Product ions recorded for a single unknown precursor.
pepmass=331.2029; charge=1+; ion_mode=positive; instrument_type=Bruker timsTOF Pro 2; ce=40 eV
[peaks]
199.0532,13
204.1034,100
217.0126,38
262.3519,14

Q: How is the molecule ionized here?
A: [M+H]+
Q: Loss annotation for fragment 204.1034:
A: C7H13NO
Q: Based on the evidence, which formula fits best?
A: C19H26N2O3
Q: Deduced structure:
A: COCC(NC(=O)N1Cc2ccc(OC)cc2C2(CC2)C1)C1CC1
